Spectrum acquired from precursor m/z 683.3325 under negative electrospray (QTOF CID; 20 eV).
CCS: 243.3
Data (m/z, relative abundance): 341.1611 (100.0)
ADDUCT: [2M-H]-
FORMULA: C18H22N4O3
RDBE: 10
